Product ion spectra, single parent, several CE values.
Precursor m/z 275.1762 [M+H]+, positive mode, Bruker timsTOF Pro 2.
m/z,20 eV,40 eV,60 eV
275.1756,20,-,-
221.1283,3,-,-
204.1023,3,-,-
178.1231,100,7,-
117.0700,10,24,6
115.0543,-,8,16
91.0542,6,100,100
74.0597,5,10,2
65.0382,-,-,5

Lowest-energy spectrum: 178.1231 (C11H16NO+) on top. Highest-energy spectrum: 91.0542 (C7H7+) on top.
Top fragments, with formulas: 178.1231 C11H16NO+; 117.0700 C9H9+; 115.0543 C9H7+; 91.0542 C7H7+. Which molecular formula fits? C16H22N2O2. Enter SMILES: C=CC(C)NC(=O)N1CCOC(Cc2ccccc2)C1.
